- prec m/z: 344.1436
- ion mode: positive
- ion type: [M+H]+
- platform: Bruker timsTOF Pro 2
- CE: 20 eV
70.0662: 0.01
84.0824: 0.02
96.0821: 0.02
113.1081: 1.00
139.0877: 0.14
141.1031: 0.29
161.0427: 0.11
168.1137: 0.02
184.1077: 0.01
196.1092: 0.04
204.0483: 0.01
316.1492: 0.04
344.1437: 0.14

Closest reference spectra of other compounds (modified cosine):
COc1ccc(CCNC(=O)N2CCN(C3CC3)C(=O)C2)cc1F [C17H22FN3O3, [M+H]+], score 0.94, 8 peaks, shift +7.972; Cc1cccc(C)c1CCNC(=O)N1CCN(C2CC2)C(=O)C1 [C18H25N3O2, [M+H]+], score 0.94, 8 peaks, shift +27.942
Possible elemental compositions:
C11H21N9S2 (+0.6 ppm), C15H19F6NO (-2.2 ppm), C18H21N3O2S (+2.6 ppm), C15H25ClF3NS (+4.3 ppm), C15H25N3O2S2 (-7.3 ppm); 60 CHNOPSFCl formulas within 10 ppm
Empirical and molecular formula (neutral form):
C18H21N3O2S
Q: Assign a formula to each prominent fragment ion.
316.1492 C17H22N3OS+, 196.1092 C9H14N3O2+, 161.0427 C10H9S+, 141.1031 C7H13N2O+, 139.0877 C7H11N2O+, 113.1081 C6H13N2+
Neutral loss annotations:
CO (carbon monoxide) to 316.1492
Predicted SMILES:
c12ccccc1scc2CCNC(=O)N1CCN(C2CC2)C(=O)C1
